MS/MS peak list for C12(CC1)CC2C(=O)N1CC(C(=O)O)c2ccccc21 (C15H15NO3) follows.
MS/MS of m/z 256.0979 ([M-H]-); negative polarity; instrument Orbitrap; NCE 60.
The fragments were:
mz,intensity,formula
41.0031,10,C2HO-
41.9984,22,CNO-
55.0188,2,C3H3O-
93.0345,7,C6H5O-
116.0505,100,C8H6N-
118.0662,70,C8H8N-
129.0709,2,
130.0661,3,C9H8N-
131.0376,5,C8H5NO-
142.0661,30,C10H8N-
144.0454,14,C9H6NO-
153.0583,11,C11H7N-
154.0661,21,C11H8N-
157.0530,4,C10H7NO-
166.0658,4,C12H8N-
170.0610,8,C11H8NO-
172.0766,63,C11H10NO-
